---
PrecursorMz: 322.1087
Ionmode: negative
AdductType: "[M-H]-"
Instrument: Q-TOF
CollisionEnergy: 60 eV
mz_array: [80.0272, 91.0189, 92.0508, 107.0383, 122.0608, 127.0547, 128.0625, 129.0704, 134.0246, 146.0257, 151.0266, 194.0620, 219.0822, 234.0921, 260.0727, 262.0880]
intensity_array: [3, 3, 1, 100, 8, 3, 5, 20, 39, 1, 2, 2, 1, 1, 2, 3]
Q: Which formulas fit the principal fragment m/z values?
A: 134.0246 C7H4NO2-, 129.0704 C10H9-, 128.0625 C10H8-, 122.0608 C7H8NO-, 107.0383 C6H5NO-
Q: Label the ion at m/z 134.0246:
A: C7H4NO2-
Q: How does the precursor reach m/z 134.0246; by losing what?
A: C12H12O2
Q: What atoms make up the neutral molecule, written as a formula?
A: C19H17NO4
Q: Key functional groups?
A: carboxylic acid, amide, methoxy, benzene ring
Q: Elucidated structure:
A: COc1cc(NC(=O)C2C3Cc4ccccc4C32)ccc1C(=O)O
Q: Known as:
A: 4-{1H,1aH,6H,6aH-cyclopropa[a]indene-1-amido}-2-methoxybenzoic acid
